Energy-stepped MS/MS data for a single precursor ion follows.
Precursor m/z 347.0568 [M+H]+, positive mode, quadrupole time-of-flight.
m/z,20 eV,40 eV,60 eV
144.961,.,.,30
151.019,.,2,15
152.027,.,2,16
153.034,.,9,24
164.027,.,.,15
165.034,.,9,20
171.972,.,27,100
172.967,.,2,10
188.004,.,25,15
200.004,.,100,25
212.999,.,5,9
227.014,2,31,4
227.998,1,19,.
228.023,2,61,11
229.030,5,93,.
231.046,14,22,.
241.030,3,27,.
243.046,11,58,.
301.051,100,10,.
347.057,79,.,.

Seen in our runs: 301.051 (C13H15Cl2N2O2+) tops the low-energy scan, 171.972 (C7H4Cl2N+) tops the high-energy scan.
{"fragments": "301.051 C13H15Cl2N2O2+, 243.046 C11H13Cl2N2+, 241.030 C11H11Cl2N2+, 231.046 C10H13Cl2N2+, 229.030 C10H11Cl2N2+, 227.998 C10H8Cl2NO+, 227.014 C10H9Cl2N2+, 200.004 C9H8Cl2N+", "formula": "C14H16Cl2N2O4", "smiles": "O=C(O)COCC(=O)N1CCN(c2ccc(Cl)c(Cl)c2)CC1"}
